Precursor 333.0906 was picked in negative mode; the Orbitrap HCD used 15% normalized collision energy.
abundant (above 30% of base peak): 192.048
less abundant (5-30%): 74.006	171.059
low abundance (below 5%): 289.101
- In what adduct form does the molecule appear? [M-H]-
- Composition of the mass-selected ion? C16H17N2O4S-
- Give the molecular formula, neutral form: C16H18N2O4S
- Sum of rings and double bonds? 9
- Functional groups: carboxylic acid, amide, lactam, thioether, benzene ring
- Translate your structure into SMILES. CC1(C)SC2C(NC(=O)Cc3ccccc3)C(=O)N2C1C(=O)O
- Exam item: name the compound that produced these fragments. penicillin g
